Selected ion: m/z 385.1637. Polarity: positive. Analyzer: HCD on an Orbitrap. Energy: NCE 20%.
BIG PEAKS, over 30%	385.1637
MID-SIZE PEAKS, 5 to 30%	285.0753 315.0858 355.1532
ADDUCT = [M+H]+
FORMULA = C22H24O6
RDBE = 11
CLASS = Tannins / Hydrolyzable tannins
SMILES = COc1c2c(cc3c1-c1c(cc4c(c1OC)OCO4)CC(C)C(C)C3)OCO2
NAME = Schizandrin C
REPORTED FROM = Schisandra chinensis, Schisandra sphenanthera and others
